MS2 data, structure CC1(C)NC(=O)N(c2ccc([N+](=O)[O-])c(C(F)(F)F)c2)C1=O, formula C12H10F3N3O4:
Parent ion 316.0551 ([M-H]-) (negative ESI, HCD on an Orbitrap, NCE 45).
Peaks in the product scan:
m/e	Rel. Int.	annotation
41.9981	298	CNO-
45.9930	41	NO2-
199.0368	38
202.0113	146
205.0221	404
206.0063	32
227.0556	50	C11H8F3NO-
273.0484	999	C11H8F3N2O3-
